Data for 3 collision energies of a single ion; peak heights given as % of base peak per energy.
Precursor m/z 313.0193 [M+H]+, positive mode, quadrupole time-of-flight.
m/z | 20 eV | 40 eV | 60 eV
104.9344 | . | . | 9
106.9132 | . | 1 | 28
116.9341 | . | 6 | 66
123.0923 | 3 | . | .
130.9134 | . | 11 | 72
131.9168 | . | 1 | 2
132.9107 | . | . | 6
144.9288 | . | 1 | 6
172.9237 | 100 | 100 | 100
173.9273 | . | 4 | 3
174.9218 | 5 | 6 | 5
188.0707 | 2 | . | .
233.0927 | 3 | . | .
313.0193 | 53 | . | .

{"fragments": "172.9237 C5H2BrO2+, 116.9341 C3H2Br+", "formula": "C12H13BrN2O3", "smiles": "O=C1NCC2C1CCCN2C(=O)c1ccoc1Br", "name": "(4aR,7aS)-1-(2-bromofuran-3-carbonyl)-octahydro-1H-pyrrolo[3,4-b]pyridin-5-one"}
